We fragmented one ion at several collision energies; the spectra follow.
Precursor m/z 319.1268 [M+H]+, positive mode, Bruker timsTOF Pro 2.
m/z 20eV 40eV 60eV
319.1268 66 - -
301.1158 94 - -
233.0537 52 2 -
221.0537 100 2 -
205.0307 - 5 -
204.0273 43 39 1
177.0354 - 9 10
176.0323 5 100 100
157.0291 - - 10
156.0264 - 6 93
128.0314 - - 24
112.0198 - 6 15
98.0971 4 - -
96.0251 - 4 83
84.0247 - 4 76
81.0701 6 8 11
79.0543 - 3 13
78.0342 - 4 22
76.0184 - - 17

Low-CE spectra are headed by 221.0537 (C8H8F3N2O2+); high-CE spectra are headed by 176.0323 (C7H5F3NO+).
Q: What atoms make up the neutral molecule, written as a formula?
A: C14H17F3N2O3
Q: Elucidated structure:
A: O=C(NCC1CCCC1O)c1ncccc1OCC(F)(F)F
Q: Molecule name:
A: N-{[(1R,2S)-2-hydroxycyclopentyl]methyl}-3-(2,2,2-trifluoroethoxy)pyridine-2-carboxamide
